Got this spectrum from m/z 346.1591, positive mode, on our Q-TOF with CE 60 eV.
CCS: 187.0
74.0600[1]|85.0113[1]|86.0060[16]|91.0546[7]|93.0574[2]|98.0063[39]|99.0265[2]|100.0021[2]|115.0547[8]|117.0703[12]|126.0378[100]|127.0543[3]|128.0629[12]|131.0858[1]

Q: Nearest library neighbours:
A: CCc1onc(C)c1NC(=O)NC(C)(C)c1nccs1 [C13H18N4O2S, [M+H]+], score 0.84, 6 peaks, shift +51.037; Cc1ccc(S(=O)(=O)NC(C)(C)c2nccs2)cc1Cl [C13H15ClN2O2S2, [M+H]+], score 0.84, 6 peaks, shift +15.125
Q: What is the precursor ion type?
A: [M+H]+
Q: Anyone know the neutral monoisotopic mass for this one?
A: 345.1511
Q: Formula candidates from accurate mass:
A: C18H23N3O2S (+2.1 ppm), C15H22ClF2N5 (-3.9 ppm), C18H20FN3O3 (+8.6 ppm); 59 CHNOPSFCl formulas within 10 ppm
Q: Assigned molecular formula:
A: C18H23N3O2S
Q: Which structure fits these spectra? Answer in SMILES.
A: CCC(NC(=O)NC1CCOC(c2ccccc2)C1)c1nccs1
Q: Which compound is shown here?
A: 1-(2-phenyloxan-4-yl)-3-[1-(1,3-thiazol-2-yl)propyl]urea
